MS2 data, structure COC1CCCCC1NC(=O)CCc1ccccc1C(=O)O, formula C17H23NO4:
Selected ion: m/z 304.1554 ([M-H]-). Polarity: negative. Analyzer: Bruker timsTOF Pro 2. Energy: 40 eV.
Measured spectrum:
103.0553 (12), 130.0659 (8), 131.0497 (32), 148.0766 (100), 174.0921 (11), 200.1081 (13), 228.1396 (23), 260.1656 (9)
